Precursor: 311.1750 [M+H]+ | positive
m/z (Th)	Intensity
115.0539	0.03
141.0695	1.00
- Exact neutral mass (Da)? 310.1681
- Formula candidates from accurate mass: C19H22N2O2 (-1.3 ppm), C11H24ClFN6O (-2.2 ppm), C14H22F4N2O (+2.9 ppm), C13H28Cl2N4 (-4.4 ppm), C16H23FN2O3 (-5.0 ppm); 13 CHNOPSFCl formulas within 5 ppm
- Which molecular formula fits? C19H22N2O2
- Assign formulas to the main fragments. 141.0695 C11H9+
- The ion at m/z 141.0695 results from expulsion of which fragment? C8H14N2O2
- Contained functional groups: amide; tertiary amine; benzene ring; morpholine
- Best-matching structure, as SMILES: O=C(NC1CC1)C1CN(Cc2cccc3ccccc23)CCO1
- Instrument: Orbitrap ID-X
- Collision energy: NCE 60
